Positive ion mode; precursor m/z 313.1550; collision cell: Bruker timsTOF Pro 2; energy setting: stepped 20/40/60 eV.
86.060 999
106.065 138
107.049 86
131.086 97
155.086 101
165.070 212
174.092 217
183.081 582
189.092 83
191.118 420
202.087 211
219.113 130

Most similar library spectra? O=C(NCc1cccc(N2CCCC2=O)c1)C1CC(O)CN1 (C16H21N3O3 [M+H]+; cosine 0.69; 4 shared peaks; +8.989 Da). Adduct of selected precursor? [M+H]+. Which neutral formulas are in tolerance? C18H20N2O3 (+1.1 ppm), C11H26ClN4O2P (-1.5 ppm), C16H22F2N2S (+1.8 ppm), C10H25ClN6OS (-7.0 ppm), C11H25N2O6P (+8.7 ppm); 37 CHNOPSFCl formulas within 10 ppm. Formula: C18H20N2O3. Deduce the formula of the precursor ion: C18H21N2O3+. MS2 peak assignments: 191.118 C11H15N2O+; 183.081 C13H11O+; 86.060 C4H8NO+. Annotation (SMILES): NC(=O)CCCNC(=O)C(Oc1ccccc1)c1ccccc1.
